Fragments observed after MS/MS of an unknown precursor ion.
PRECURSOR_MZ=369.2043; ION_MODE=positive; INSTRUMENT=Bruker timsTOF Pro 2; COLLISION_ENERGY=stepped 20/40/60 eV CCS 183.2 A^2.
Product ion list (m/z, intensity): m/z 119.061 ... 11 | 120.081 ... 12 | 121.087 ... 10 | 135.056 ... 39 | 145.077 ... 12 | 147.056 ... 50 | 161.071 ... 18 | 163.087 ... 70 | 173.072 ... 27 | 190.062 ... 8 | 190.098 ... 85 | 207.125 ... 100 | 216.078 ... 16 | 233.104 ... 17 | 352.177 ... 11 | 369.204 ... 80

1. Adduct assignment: [M+H]+
2. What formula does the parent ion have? C19H25N6O2+
3. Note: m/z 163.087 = C9H11N2O+
4. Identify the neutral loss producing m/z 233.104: C8H12N2
5. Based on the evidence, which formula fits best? C19H24N6O2
6. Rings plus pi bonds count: 11
7. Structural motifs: amide, aniline nitrogen, urea, pyridine, piperazine
8. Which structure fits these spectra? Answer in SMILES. n1ccc(CNC(=O)N2CCN(c3ncccc3C(N)=O)CC2)c(CC)c1
